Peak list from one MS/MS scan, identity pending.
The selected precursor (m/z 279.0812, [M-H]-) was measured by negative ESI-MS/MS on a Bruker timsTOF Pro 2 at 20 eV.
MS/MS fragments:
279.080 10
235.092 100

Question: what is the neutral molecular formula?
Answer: C13H16N2O3S
Question: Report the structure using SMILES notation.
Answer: CC1(CNC(=O)c2ccc(C(=O)O)nc2)CCCS1
